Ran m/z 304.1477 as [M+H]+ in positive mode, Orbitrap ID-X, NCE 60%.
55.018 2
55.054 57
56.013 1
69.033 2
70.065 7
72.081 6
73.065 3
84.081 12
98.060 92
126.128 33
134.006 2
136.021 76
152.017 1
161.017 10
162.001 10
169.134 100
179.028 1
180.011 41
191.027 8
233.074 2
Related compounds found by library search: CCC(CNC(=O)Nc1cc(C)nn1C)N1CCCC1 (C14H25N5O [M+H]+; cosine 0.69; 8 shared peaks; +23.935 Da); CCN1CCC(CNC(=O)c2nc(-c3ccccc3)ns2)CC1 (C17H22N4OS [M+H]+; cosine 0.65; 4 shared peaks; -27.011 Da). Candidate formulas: C16H21N3OS (-0.4 ppm), C15H23ClFNO2 (+1.0 ppm), C18H22ClNO (+4.7 ppm), C11H16F3N7 (-5.0 ppm); 14 CHNOPSFCl formulas within 5 ppm. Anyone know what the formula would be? C16H21N3OS. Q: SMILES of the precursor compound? O=C(NCCCCN1CCCC1)c1nc2ccccc2s1.
